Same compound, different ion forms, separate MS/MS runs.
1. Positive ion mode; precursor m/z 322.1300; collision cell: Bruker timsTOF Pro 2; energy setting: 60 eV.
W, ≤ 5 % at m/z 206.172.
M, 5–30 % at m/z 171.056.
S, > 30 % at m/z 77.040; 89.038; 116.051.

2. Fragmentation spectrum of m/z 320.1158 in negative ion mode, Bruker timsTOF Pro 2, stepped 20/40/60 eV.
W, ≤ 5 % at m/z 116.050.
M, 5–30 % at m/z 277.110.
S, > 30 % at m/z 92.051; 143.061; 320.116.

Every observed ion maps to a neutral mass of 321.1227 from 322.1300 as [M+H]+; 321.1231 from 320.1158 as [M-H]-.
Candidate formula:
C17H15N5O2
MS2 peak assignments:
from the [M+H]+ precursor, 171.056 C10H7N2O+, 77.040 C6H5+
Give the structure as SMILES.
NC(=O)Nc1ccc(NC(=O)c2ccn(-c3ccccc3)n2)cc1
